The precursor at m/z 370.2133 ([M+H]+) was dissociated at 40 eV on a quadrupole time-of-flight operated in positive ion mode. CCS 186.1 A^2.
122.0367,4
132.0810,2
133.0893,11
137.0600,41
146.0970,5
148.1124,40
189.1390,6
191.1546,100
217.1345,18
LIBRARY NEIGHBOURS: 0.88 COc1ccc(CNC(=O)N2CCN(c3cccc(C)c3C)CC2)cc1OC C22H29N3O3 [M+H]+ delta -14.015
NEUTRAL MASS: 369.2052
CANDIDATE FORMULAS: C16H30F3N3OS (-0.4 ppm), C18H28FN3O4 (-1.0 ppm), C21H27N3O3 (+2.1 ppm), C18H31ClF3NO (+3.8 ppm), C11H31N9OS2 (-8.9 ppm); 46 CHNOPSFCl formulas within 10 ppm
FORMULA: C21H27N3O3
PRECURSOR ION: C21H28N3O3+
SMILES: COc1cc(CNC(=O)N2CCN(c3cccc(C)c3C)CC2)ccc1O
